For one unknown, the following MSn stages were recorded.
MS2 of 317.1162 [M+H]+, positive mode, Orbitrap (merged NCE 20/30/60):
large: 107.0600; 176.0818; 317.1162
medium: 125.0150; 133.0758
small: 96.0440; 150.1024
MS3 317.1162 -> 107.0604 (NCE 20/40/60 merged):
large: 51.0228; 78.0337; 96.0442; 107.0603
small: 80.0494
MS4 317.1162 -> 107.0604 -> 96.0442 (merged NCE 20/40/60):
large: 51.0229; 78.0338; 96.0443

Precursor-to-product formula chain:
C16H18ClN4O+ -(C10H11ClN2O)-> C6H7N2+
Elemental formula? C16H17ClN4O
What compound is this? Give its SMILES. O=C(NCc1ccc(Cl)cc1)NC1CN(c2ccccn2)C1
